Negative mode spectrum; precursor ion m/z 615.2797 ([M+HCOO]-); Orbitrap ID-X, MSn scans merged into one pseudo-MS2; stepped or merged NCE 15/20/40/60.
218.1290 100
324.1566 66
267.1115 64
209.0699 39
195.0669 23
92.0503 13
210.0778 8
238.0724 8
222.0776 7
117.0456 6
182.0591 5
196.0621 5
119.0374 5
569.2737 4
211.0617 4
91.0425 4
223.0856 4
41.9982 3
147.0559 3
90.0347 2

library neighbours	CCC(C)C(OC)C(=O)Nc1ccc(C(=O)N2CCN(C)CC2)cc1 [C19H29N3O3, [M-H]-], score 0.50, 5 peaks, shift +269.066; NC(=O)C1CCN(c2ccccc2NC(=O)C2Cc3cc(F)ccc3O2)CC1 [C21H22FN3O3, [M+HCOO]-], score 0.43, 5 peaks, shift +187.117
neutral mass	570.2815
candidate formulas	C29H34N10O3 (-0.1 ppm), C26H40F2N6O4S (+2.7 ppm), C22H39N10O6P (+4.1 ppm), C23H42ClF3N8OS (-4.9 ppm); 195 CHNOPSFCl formulas within 5 ppm
formula	C29H34N10O3
fragments	267.1115 C12H11N8-; 218.1290 C12H16N3O-; 92.0503 C6H6N-
smiles	CCn1nnc2c(N3CCOCC3)nc(-c3ccc(NC(=O)Nc4ccc(C(=O)N5CCN(C)CC5)cc4)cc3)nc21
